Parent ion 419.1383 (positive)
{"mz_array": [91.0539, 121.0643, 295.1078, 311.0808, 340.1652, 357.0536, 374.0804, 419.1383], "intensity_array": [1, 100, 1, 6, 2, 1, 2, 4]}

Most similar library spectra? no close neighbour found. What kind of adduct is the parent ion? [M+H]+. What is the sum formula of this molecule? C19H22N4O5S. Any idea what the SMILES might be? COc1ccccc1CNS(=O)(=O)c1cc(-c2[nH]ncc2C(=O)N(C)C)oc1C. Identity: 5-(4-{[(2-METHOXYPHENYL)METHYL]SULFAMOYL}-5-METHYLFURAN-2-YL)-N,N-DIMETHYL-1H-PYRAZOLE-4-CARBOXAMIDE. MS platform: Orbitrap ID-X. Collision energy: NCE 15.
